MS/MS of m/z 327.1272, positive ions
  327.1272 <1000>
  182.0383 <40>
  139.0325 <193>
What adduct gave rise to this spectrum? [M+H]+. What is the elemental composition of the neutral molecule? C17H18N4OS. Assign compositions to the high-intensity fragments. 182.0383 C7H8N3OS+, 139.0325 C6H7N2S+. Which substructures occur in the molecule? amide; benzene ring; imidazole; thiazole. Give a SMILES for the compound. Cc1nc2sccn2c1C(=O)NN=Cc1ccc(C(C)C)cc1. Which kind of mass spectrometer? Orbitrap ID-X. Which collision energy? NCE 20%.
